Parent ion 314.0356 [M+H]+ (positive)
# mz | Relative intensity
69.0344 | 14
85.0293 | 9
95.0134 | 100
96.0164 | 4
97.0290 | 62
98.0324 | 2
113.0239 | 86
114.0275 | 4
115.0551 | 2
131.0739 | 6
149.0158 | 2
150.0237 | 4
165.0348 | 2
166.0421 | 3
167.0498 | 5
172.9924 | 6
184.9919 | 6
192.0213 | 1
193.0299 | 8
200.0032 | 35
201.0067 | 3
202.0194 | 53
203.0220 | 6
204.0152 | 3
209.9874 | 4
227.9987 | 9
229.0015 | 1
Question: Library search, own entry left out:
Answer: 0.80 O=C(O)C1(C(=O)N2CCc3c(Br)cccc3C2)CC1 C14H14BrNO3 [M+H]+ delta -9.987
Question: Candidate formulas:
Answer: C8H10F2N3O6P (+2.5 ppm), C14H13Cl2NO3 (+3.4 ppm), C10H11ClF3N3OS (+6.3 ppm), C16H3F4N3 (+6.4 ppm), C8H5F2N9OS (-7.2 ppm); 77 CHNOPSFCl formulas within 10 ppm
Question: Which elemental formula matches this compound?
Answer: C14H13Cl2NO3
Question: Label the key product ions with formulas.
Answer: 202.0194 C9H10Cl2N+, 200.0032 C9H8Cl2N+, 113.0239 C5H5O3+, 97.0290 C5H5O2+, 95.0134 C5H3O2+
Question: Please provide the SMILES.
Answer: O=C(O)C1(C(=O)N2CCc3cc(Cl)cc(Cl)c3C2)CC1
Question: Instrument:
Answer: Bruker timsTOF Pro 2
Question: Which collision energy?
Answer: 40 eV
Question: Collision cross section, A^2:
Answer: 168.3
